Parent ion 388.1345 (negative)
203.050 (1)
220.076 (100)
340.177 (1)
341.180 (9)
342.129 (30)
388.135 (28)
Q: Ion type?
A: [M+HCOO]-
Q: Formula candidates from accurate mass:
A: C15H22FN3O3S (-0.9 ppm), C23H18FNO (-2.8 ppm), C14H21N3O7 (-4.8 ppm), C12H24Cl2FN5O (+6.1 ppm), C15H25N3O2S2 (-7.3 ppm); 60 CHNOPSFCl formulas within 10 ppm
Q: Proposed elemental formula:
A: C15H22FN3O3S
Q: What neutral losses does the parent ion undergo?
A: CH2O2 (formic acid from the adduct) to 342.129
Q: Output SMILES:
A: C1CCN(S(C)(=O)=O)CC1NC(=O)NCCc1cccc(F)c1
Q: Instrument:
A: Bruker timsTOF Pro 2
Q: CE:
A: 20 eV
Q: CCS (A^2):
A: 201.3
